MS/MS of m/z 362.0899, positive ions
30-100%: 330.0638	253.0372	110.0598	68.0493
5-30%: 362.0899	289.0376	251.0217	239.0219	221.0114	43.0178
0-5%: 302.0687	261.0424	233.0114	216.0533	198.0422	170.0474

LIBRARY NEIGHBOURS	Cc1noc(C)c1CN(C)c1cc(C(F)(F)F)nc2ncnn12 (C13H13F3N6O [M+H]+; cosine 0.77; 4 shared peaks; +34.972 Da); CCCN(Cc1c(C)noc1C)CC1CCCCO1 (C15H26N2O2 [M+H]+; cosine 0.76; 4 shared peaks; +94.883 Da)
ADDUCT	[M+H]+
FORMULA	C17H16ClN3O4
FRAGMENTS	330.0638 C16H13ClN3O3+; 253.0372 C11H10ClN2O3+; 239.0219 C10H8ClN2O3+; 110.0598 C6H8NO+; 68.0493 C4H6N+
GROUPS	ester; methoxy; benzene ring; pyridine; aryl chloride
SMILES	COC(=O)c1c(NCc2c(C)noc2C)c2cccc(Cl)c2[nH]c1=O
INSTRUMENT	Orbitrap ID-X
COLLISION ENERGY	merged NCE 15/20/30/60
